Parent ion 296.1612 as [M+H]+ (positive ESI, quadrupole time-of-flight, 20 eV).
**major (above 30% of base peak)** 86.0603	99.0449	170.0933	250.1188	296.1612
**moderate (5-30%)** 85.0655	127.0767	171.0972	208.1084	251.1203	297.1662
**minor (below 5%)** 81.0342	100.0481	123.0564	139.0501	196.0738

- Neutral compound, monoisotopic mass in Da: 295.1532
- Calculated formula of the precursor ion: C14H22N3O4+
- Label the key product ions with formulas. 250.1188 C12H16N3O3+, 208.1084 C10H14N3O2+, 170.0933 C7H12N3O2+, 139.0501 C6H7N2O2+, 127.0767 C7H11O2+, 99.0449 C5H7O2+, 86.0603 C4H8NO+, 85.0655 C5H9O+
- Deduce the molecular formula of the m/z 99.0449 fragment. C5H7O2+
- What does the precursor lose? C2H6O (ethanol) to 250.1188, C4H8O2 (C4H8O2) to 208.1084
- What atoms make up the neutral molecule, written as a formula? C14H21N3O4
- Sum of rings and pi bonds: 6
- Annotated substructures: amide; morpholine
- Give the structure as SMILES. CCOC1CC(C(=O)N2CCOCC2c2noc(C)n2)C1
- Compound: 4-(3-ethoxycyclobutanecarbonyl)-3-(5-methyl-1,2,4-oxadiazol-3-yl)morpholine
